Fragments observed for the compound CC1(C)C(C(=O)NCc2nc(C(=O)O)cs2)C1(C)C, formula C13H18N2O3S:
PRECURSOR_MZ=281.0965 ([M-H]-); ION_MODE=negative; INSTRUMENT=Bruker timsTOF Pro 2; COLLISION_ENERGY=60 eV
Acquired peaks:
```text
70.983(28)
97.994(11)
98.060(5) (C5H8NO-)
113.017(100) (C4H5N2S-)
```
CCS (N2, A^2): 178.2
